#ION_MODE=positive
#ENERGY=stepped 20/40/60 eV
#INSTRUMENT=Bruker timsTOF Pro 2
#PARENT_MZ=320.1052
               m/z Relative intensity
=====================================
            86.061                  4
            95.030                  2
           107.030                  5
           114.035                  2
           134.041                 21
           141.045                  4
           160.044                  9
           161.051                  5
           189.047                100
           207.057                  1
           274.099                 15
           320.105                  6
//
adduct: [M+H]+
formula: C15H14FN3O4
smiles: O=C(O)C1COCCN1C(=O)c1ccn(-c2ccc(F)cc2)n1
name: 4-[1-(4-fluorophenyl)-1H-pyrazole-3-carbonyl]morpholine-3-carboxylic acid
